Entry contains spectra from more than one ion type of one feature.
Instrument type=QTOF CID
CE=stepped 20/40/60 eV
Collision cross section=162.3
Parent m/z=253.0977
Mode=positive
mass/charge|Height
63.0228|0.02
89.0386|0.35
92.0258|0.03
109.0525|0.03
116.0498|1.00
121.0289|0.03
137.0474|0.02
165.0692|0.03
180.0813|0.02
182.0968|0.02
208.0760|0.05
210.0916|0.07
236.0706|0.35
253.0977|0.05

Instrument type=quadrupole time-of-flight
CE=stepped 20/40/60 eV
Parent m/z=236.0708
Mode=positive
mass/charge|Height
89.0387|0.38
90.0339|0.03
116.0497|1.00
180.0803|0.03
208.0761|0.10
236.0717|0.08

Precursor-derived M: 252.0904 from 253.0977 as [M+H]+; 252.0901 from 236.0708 as [M+H-NH3]+.
Anyone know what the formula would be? C15H12N2O2
What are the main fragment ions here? from the [M+H]+ precursor, 236.0706 C15H10NO2+; 210.0916 C14H12NO+; 208.0760 C14H10NO+; 116.0498 C8H6N+; 89.0386 C7H5+
Canonical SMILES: N#Cc1ccccc1COc1ccc(C(N)=O)cc1
